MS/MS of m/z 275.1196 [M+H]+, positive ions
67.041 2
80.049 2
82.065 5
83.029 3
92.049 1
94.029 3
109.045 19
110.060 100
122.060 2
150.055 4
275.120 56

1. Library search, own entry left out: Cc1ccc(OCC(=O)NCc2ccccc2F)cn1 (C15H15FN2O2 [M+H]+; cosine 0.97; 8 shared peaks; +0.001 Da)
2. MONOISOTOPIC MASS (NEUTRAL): 274.1118
3. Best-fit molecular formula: C15H15FN2O2
4. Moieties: amide; benzene ring; pyridine; aryl fluoride
5. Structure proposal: Cc1ccc(OCC(=O)NCc2ccc(F)cc2)cn1
6. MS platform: Bruker timsTOF Pro 2
7. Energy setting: stepped 20/40/60 eV
8. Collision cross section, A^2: 161.8
